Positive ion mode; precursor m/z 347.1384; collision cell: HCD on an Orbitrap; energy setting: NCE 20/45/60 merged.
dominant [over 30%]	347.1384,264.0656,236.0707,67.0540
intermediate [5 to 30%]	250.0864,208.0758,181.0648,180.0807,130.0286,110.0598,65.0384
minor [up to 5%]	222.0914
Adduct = [M+H]+
Neutral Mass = 346.1317
Formula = C21H18N2O3
Fragments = 264.0656 C16H10NO3+; 236.0707 C15H10NO2+; 130.0286 C8H4NO+; 110.0598 C6H8NO+; 67.0540 C5H7+
Groups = amide; imide; benzene ring
Smiles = Cc1cc(N2C(=O)c3ccccc3C2=O)ccc1C(=O)N1CC=CCC1
